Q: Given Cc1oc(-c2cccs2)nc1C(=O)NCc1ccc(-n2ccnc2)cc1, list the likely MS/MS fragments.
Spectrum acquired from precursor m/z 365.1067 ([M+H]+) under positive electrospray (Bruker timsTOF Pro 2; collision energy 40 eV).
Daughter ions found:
- S [> 30 %]: 158.0845 [C10H10N2+] 200.0827 [C11H10N3O+] 365.1076 [C19H17N4O2S+]
- M [5–30 %]: 130.0661 157.0770 [C10H9N2+]
CCS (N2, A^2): 203.7
